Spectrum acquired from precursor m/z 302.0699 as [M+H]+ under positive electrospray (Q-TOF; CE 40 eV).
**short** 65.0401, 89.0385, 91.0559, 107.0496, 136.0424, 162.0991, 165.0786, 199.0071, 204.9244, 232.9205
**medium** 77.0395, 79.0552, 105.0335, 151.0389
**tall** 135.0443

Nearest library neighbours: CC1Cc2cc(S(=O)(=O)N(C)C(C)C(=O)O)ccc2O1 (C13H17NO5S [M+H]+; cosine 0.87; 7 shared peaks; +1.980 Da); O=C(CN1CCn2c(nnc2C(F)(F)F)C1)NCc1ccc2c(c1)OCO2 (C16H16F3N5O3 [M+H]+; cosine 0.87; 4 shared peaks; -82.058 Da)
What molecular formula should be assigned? C12H15NO6S
Key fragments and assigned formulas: 135.0443 C8H7O2+, 105.0335 C7H5O+, 79.0552 C6H7+, 77.0395 C6H5+
Deduced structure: Cc1cc2c(cc1S(=O)(=O)N(C)C(C)C(=O)O)OCO2
